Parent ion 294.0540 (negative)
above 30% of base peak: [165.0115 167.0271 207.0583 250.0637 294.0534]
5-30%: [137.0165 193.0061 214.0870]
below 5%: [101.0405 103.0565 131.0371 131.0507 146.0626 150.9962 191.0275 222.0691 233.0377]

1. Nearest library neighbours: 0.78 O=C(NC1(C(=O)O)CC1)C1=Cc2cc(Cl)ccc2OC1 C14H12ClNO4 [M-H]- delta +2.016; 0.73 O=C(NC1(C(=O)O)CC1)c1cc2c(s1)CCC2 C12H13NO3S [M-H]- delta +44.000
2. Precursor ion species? [M-H]-
3. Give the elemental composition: C14H14ClNO4
4. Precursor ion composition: C14H13ClNO4-
5. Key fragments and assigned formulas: 250.0637 C13H13ClNO2-, 167.0271 C9H8ClO-, 165.0115 C9H6ClO-
6. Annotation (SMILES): Cc1c(C(=O)NC(C)(C)C(=O)O)oc2c(Cl)cccc12
7. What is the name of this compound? 2-[(7-chloro-3-methyl-1-benzofuran-2-yl)formamido]-2-methylpropanoic acid
8. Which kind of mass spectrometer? Bruker timsTOF Pro 2
9. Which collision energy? 20/40/60 eV combined
10. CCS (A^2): 172.4
